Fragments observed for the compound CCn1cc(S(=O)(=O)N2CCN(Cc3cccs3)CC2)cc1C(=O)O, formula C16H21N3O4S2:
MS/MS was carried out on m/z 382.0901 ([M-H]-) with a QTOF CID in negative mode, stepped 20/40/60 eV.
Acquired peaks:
81.022 47 C4H3NO-
128.989 173 C4H3NO2S-
158.028 31 C6H8NO2S-
310.070 999 C13H16N3O2S2-
338.100 172 C15H20N3O2S2-
382.091 76 C16H20N3O4S2-
Ion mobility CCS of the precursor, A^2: 186.3
